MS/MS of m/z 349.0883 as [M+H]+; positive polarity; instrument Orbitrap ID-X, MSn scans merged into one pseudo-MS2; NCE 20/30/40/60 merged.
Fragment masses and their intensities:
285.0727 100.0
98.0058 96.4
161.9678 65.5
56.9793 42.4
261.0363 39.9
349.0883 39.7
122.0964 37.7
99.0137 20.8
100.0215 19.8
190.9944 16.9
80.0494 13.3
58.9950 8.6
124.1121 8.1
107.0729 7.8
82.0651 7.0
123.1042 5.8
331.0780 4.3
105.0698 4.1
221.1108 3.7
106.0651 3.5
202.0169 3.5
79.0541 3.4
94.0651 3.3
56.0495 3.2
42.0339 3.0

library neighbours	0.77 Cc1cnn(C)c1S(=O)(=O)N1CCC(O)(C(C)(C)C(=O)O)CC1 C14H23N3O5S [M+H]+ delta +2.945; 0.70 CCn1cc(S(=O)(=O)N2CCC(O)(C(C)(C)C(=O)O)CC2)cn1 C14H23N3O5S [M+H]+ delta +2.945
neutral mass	348.0814
candidate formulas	C22H9FN4 (-0.3 ppm), C13H20N2O5S2 (-1.0 ppm), C14H19ClFN2O3P (+1.3 ppm), C17H18ClN2O2P (+4.5 ppm); 56 CHNOPSFCl formulas within 5 ppm
formula	C13H20N2O5S2
fragments	285.0727 C12H17N2O2S2+, 261.0363 C9H13N2O3S2+, 161.9678 C4H4NO2S2+, 122.0964 C8H12N+, 98.0058 C4H4NS+
smiles	Cc1ncc(S(=O)(=O)N2CCC(O)(C(C)(C)C(=O)O)CC2)s1
name	2-{4-hydroxy-1-[(2-methyl-1,3-thiazol-5-yl)sulfonyl]piperidin-4-yl}-2-methylpropanoic acid
